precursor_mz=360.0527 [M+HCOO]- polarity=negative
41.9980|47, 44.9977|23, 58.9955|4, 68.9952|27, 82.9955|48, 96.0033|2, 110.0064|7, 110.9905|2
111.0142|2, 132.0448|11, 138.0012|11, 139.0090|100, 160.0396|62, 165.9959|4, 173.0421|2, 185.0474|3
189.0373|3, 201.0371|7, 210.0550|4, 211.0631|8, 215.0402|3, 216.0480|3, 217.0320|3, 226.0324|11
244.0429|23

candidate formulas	C13H15Cl2N3O2 (+1.2 ppm), C14H12F3NO2S (+1.3 ppm), C8H14FN3O7S (+2.7 ppm), C19H9NO4 (+4.3 ppm); 32 CHNOPSFCl formulas within 5 ppm
formula	C14H12F3NO2S
precursor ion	C15H13F3NO4S-
fragments	160.0396 C9H6NO2-; 132.0448 C8H6NO-; 68.9952 CF3-; 41.9980 CNO-
rdbe	8
smiles	O=C(NCC(O)(c1ccccc1)C(F)(F)F)c1ccsc1
instrument	Orbitrap ID-X
collision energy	60% (normalized)
